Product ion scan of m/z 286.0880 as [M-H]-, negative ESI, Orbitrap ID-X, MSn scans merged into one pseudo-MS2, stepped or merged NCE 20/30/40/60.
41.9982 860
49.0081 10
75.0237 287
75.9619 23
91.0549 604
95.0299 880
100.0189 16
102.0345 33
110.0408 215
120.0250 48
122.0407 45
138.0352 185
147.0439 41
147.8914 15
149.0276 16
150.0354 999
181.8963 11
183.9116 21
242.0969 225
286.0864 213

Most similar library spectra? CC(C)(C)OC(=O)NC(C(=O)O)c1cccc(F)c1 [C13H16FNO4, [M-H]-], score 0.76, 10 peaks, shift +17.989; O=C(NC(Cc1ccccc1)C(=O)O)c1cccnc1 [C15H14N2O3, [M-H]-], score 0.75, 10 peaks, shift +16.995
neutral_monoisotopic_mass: 287.0958
Which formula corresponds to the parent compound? C16H14FNO3
Give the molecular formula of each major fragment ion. 242.0969 C15H13FNO-, 95.0299 C6H4F-, 91.0549 C7H7-, 75.0237 C6H3-, 41.9982 CNO-
Substructure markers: 41.9982 = cyanate
Molecular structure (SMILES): O=C(NC(Cc1ccccc1)C(=O)O)c1ccc(F)cc1
